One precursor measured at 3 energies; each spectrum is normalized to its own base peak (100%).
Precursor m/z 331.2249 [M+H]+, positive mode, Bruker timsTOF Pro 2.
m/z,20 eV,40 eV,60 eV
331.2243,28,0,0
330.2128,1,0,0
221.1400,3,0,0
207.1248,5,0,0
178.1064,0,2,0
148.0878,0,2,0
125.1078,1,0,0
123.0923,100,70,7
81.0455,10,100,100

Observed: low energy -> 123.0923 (C7H11N2+) base peak; high energy -> 81.0455 (C4H5N2+) base peak.
What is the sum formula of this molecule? C17H26N6O. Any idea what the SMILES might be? CNC(=O)C1CN(Cc2cnn(C(C)C)c2)CC1c1cnn(C)c1.
